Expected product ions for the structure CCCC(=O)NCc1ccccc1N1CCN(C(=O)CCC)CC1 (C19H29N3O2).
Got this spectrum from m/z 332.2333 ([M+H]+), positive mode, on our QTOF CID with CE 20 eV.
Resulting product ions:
MAJOR (30-100%): 332.2338	245.1654	233.1653 | MODERATE (5-30%): 175.1239	163.1235	262.1925 | MINOR (0-5%): 174.1160
